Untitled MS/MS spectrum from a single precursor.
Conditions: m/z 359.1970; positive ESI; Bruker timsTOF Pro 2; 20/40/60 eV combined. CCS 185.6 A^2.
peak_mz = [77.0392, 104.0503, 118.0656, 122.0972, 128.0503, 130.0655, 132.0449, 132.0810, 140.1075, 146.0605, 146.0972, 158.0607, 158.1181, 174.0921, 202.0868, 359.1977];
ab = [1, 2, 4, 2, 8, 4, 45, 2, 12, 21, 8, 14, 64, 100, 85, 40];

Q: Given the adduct [M+H]+, what is the neutral mass? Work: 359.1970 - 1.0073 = 358.1897 Da.
Tolerance 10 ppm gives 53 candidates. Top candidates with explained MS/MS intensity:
C13H26N8O2S -0.6 ppm, 71%
C11H28FN6O4P +1.0 ppm, 74%
C20H26N2O4 +1.3 ppm, 100%
C14H27N6O3P +4.2 ppm, 73%
Fragment-based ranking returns C20H26N2O4; error = +1.3 ppm, RDBE = 9.
Sub-formulas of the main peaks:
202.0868 C12H12NO2+, loss of C8H15NO2
174.0921 C11H12NO+, loss of C9H15NO3
158.1181 C8H16NO2+, loss of C12H11NO2
146.0605 C9H8NO+, loss of C11H19NO3
132.0449 C8H6NO+, loss of C12H21NO3
Structural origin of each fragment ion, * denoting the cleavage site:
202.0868 *C(=O)CCC1Cc2ccccc2NC1=O
174.0921 *CCC1Cc2ccccc2NC1=O
158.1181 *N1CCCCC1CCC(=O)O
146.0605 *C1Cc2ccccc2NC1=O
This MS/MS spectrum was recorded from O=C(O)CCC1CCCCN1C(=O)CCC1Cc2ccccc2NC1=O, which has the formula C20H26N2O4.
